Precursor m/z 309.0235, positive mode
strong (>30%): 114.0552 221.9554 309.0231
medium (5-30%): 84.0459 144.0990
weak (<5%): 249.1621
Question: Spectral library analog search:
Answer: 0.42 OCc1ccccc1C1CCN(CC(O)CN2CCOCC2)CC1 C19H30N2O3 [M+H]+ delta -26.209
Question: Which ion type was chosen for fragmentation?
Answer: [M+H]+
Question: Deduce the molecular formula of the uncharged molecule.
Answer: C13H13BrN2O2
Question: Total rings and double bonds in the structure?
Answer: 8
Question: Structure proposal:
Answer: CC1(O)CN(C(=O)c2cc3c(Br)cccc3[nH]2)C1
Question: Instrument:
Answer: Bruker timsTOF Pro 2
Question: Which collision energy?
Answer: 20 eV
Question: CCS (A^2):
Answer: 164.2
